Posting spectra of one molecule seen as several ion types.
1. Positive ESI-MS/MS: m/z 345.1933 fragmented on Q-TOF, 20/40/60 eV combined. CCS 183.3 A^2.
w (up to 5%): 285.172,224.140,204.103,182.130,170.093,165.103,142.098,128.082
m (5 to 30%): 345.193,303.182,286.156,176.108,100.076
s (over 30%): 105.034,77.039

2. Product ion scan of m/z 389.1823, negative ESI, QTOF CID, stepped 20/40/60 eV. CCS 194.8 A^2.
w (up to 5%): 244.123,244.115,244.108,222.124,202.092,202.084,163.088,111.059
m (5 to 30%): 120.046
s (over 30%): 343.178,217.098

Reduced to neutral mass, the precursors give 344.1860 from 345.1933 as [M+H]+, 344.1841 from 389.1823 as [M+HCOO]-.
Give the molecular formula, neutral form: C18H24N4O3
Assigned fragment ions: from the [M+HCOO]- precursor, 343.178 C18H23N4O3-, 244.108 C13H14N3O2-, 222.124 C11H16N3O2-, 120.046 C7H6NO-
Q: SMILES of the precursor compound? CC(=O)NC(C)(C)c1noc(C(NC(=O)c2ccccc2)C(C)C)n1
